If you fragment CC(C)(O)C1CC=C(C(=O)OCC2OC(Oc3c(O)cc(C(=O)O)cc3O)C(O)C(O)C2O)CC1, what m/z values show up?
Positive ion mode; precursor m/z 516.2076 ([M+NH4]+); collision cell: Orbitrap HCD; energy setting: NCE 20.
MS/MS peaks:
127.0393 = 2 / 145.0499 = 2 / 149.0965 = 80 / 167.1072 = 45 / 293.1393 = 21 / 297.0409 = 3 / 311.1500 = 100 / 314.0669 = 8 / 329.1603 = 7
